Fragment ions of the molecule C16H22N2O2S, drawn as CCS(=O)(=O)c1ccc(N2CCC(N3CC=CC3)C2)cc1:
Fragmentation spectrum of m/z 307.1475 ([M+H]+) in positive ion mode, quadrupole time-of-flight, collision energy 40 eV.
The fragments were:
<peaks>
#1 mz: 68.050, int: 3
#2 mz: 82.065, int: 3
#3 mz: 94.065, int: 7
#4 mz: 105.058, int: 8
#5 mz: 106.066, int: 8
#6 mz: 117.058, int: 3
#7 mz: 118.065, int: 3
#8 mz: 119.073, int: 10
#9 mz: 130.066, int: 3
#10 mz: 144.081, int: 4
#11 mz: 145.089, int: 100
#12 mz: 170.027, int: 11
#13 mz: 184.043, int: 4
#14 mz: 198.059, int: 21
#15 mz: 210.059, int: 34
#16 mz: 212.074, int: 7
#17 mz: 238.090, int: 23
</peaks>
Collision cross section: 181.0
